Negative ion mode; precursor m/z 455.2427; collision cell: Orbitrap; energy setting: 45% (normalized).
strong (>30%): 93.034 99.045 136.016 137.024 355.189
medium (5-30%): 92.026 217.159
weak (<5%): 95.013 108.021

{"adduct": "[M-H]-", "formula": "C27H36O6", "fragments": "137.024 C7H5O3-, 136.016 C7H4O3-, 99.045 C5H7O2-", "class": "Prenol lipids / Sesquiterpenoids", "np_class": "Terpenoids / Sesquiterpenoids / Daucane sesquiterpenoids", "smiles": "CC=C(C)C(=O)OC1C=C(C)CC(OC(=O)c2ccc(O)cc2)C2C1(C)CCC2(O)C(C)C", "reported_from": "Ferula communis, Ferula vesceritensis"}
